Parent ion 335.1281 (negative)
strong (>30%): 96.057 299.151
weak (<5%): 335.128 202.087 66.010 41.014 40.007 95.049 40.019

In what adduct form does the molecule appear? [M+Cl]-. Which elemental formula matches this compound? C16H20N4O2. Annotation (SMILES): CC(=O)c1cccc(NC(=O)CC(C)n2nc(C)nc2C)c1. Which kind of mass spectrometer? Orbitrap ID-X, MSn scans merged into one pseudo-MS2. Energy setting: NCE 15/20/40/60 merged.
